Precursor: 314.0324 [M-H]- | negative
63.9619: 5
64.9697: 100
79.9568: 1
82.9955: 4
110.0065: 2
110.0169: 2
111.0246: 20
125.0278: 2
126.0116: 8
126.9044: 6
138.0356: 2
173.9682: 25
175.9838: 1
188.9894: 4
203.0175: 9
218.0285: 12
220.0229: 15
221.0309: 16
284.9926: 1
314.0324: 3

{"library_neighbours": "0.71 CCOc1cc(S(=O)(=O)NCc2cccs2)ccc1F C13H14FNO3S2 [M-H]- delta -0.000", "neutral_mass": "315.0399", "formula": "C13H14FNO3S2", "precursor_ion": "C13H13FNO3S2-", "fragments": "173.9682 C5H4NO2S2-, 111.0246 C6H4FO-, 82.9955 C4H3S-, 64.9697 HO2S-, 63.9619 O2S-", "smiles": "CCOc1ccc(S(=O)(=O)NCc2ccsc2)cc1F", "instrument": "Orbitrap ID-X", "collision_energy": "45% (normalized)"}
